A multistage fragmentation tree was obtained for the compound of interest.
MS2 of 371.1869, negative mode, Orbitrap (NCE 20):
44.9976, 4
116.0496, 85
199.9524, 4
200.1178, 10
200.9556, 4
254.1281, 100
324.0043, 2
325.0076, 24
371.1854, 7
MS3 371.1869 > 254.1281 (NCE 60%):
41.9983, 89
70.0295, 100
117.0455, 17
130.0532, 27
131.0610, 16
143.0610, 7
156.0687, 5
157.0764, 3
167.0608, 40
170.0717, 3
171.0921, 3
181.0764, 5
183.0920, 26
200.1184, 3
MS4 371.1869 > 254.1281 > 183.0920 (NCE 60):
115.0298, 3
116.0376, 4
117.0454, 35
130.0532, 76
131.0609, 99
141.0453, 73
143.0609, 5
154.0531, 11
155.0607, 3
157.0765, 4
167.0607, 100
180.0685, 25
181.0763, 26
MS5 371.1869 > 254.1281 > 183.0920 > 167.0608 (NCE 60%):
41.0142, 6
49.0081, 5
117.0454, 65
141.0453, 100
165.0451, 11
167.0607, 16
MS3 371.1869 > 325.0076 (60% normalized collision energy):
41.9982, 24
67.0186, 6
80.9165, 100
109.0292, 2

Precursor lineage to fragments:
C23H23N4O- -(C8H7N)-> C15H16N3O- -(C3H5NO)-> C12H11N2- -(CH4)-> C11H7N2-
{"adduct": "[M-H]-", "formula": "C23H24N4O", "smiles": "O=C(CCn1ccc2ccccc21)N1CCCCC1c1nc2ccccc2[nH]1", "name": "1-[2-(1H-benzimidazol-2-yl)piperidin-1-yl]-3-(1H-indol-1-yl)propan-1-one"}
